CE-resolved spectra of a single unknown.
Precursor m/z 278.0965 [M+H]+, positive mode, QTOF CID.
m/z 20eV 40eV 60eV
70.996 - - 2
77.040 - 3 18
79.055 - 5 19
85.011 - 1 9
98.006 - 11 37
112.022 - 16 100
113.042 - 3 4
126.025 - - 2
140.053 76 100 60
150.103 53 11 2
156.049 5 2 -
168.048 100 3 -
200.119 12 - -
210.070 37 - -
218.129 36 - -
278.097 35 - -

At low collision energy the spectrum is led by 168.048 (C8H10NOS+); at high energy, 112.022 (C5H6NS+) takes over.
Question: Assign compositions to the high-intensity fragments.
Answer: 210.070 C9H12N3OS+; 168.048 C8H10NOS+; 140.053 C7H10NS+; 112.022 C5H6NS+; 98.006 C4H4NS+
Question: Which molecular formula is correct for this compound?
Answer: C13H15N3O2S
Question: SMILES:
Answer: O=c1sc2c(n1Cc1noc(C3CC3)n1)CCCC2
